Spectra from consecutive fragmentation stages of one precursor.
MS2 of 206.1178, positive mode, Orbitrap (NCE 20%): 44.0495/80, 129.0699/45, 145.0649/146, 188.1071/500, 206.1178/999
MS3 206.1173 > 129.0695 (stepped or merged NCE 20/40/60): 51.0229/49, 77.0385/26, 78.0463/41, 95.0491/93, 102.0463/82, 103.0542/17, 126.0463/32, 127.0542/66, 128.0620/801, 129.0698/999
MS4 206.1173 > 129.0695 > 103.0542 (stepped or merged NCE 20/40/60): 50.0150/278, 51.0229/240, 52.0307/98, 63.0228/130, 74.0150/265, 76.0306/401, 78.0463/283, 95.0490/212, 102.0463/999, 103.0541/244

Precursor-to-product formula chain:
C12H16NO2+ -(C2H7NO2)-> C10H9+ -(C2H2)-> C8H7+
{"adduct": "[M+H]+", "formula": "C12H15NO2", "smiles": "CN1CC(C(=O)O)C(c2ccccc2)C1"}
